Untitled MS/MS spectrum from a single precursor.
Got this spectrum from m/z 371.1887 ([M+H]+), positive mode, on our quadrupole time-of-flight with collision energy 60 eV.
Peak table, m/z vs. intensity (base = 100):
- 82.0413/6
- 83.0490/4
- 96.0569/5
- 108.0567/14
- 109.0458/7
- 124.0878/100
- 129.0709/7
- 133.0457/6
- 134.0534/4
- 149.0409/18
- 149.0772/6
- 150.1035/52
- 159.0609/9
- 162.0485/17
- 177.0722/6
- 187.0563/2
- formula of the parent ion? C20H24FN4O2+
- Assign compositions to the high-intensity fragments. 159.0609 C11H8F+, 149.0772 C10H10F+, 149.0409 C9H6FO+, 133.0457 C9H6F+, 109.0458 C7H6F+
- What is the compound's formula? C20H23FN4O2
- How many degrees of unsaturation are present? 11
- SMILES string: CC(NC(=O)C1CC12CCOc1ccc(F)cc12)c1nnc2n1CCCC2
